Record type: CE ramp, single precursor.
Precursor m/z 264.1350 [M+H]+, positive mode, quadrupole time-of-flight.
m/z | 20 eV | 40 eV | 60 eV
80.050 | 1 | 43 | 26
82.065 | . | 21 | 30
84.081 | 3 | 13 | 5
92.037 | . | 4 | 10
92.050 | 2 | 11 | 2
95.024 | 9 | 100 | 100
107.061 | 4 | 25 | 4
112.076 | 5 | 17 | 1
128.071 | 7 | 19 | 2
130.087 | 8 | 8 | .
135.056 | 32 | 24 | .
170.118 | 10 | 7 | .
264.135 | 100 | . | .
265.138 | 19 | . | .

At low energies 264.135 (C13H18N3O3+) dominates the spectrum; 95.024 (C4H3N2O+) does so at high energies.
{"fragments": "135.056 C7H7N2O+, 128.071 C6H10NO2+, 112.076 C6H10NO+, 107.061 C6H7N2+, 95.024 C4H3N2O+, 92.050 C6H6N+, 84.081 C5H10N+, 82.065 C5H8N+", "formula": "C13H17N3O3", "smiles": "O=C(O)C1CCN(C(=O)c2ccnn2C2CC2)CC1", "name": "1-(1-cyclopropyl-1H-pyrazole-5-carbonyl)piperidine-4-carboxylic acid"}
